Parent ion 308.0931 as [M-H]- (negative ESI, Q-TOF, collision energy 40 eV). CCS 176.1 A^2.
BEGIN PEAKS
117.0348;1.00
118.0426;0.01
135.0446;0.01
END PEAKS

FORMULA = C18H15NO4
GROUPS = carboxylic acid; amide; benzene ring; furan
SMILES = O=C(O)c1ccc(CCNC(=O)c2coc3ccccc23)cc1
